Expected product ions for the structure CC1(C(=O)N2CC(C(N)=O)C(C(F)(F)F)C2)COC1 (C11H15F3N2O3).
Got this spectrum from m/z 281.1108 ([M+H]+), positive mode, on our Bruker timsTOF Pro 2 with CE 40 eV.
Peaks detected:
166.0477 (100.0)
138.0528 (30.3)
103.0359 (11.0)
137.0211 (8.3)
69.0335 (7.4)
192.0274 (6.7)
98.0401 (6.7)
109.0260 (5.7)
CCS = 152.1
